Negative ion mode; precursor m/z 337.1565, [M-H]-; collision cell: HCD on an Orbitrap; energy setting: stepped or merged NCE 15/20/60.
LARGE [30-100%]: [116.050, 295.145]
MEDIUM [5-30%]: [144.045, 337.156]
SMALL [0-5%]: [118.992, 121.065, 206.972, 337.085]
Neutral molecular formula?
C20H22N2O3
Losses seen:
C2H2O (ketene) to 295.145
Unsaturation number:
11
Can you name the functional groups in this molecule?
amide, methoxy, benzene ring
Enter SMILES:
COc1cc(C)cc(CNC(=O)C2Cc3ccccc3N2C(C)=O)c1
What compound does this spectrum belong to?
(2S)-1-acetyl-N-[(3-methoxy-5-methylphenyl)methyl]-2,3-dihydro-1H-indole-2-carboxamide
